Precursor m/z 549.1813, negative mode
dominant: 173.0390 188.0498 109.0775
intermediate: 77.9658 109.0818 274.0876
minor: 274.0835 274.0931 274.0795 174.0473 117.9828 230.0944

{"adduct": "[2M-H]-", "neutral_mass": "275.0940", "formula": "C10H17N3O4S", "fragments": "188.0498 C6H10N3O2S-; 173.0390 C6H9N2O2S-; 109.0775 C6H9N2-; 77.9658 NO2S-", "groups": "carboxylic acid; sulfonamide; pyrazole", "name": "2-methyl-2-[1-(propan-2-yl)-1H-pyrazole-4-sulfonamido]propanoic acid", "smiles": "CC(C)n1cc(S(=O)(=O)NC(C)(C)C(=O)O)cn1", "instrument": "Bruker timsTOF Pro 2", "collision_energy": "60 eV", "ccs": "216.4"}
